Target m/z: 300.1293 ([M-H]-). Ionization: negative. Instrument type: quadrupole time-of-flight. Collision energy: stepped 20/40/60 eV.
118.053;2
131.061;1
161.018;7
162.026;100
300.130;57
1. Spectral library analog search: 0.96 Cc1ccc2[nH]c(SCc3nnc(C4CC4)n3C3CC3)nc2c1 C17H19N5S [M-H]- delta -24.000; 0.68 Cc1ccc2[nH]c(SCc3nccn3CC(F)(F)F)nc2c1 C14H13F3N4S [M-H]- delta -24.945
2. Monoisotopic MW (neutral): 301.1361
3. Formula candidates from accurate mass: C16H25Cl2N (+0.6 ppm), C15H19N5S (+1.5 ppm), C12H17F2N5O2 (+5.1 ppm), C7H18ClF2N9 (+8.0 ppm); 29 CHNOPSFCl formulas within 10 ppm
4. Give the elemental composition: C15H19N5S
5. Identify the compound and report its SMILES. CCCn1c(C)nnc1CSc1nc2cc(C)ccc2[nH]1
6. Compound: 5-methyl-2-{[(5-methyl-4-propyl-4H-1,2,4-triazol-3-yl)methyl]sulfanyl}-1H-1,3-benzodiazole
